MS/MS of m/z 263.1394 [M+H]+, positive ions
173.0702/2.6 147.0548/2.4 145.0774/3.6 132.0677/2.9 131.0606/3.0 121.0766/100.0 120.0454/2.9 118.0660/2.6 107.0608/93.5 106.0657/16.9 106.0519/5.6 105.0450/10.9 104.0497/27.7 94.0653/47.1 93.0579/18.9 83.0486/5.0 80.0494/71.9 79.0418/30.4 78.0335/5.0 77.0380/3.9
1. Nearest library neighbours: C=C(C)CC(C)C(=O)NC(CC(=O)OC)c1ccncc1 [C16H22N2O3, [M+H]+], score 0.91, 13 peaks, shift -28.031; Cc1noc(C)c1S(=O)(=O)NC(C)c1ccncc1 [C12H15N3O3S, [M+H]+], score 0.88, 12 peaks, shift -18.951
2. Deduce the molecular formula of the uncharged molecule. C14H18N2O3
3. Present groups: ester; amide; methoxy; pyridine
4. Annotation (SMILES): COC(=O)CC(NC(=O)C1CC1C)c1ccncc1
5. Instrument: Bruker timsTOF Pro 2
6. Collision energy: 60 eV
7. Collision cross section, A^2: 167.2
